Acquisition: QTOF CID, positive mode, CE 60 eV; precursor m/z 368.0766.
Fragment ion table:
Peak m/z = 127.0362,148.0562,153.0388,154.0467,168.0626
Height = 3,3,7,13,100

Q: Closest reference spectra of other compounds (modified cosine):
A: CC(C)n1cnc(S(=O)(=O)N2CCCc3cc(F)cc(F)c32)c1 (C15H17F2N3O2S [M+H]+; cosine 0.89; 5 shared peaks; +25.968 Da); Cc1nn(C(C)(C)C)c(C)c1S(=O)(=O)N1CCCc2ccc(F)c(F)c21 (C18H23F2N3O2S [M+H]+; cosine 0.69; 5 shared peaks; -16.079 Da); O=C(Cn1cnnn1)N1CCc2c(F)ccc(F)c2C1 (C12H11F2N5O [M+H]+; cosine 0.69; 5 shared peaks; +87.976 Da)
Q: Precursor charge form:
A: [M+H]+
Q: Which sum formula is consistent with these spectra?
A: C17H15F2NO4S
Q: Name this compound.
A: 5-[(5,7-difluoro-1,2,3,4-tetrahydroquinolin-1-yl)sulfonyl]-2-methylbenzoic acid
Q: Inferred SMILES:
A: Cc1ccc(S(=O)(=O)N2CCCc3c(F)cc(F)cc32)cc1C(=O)O
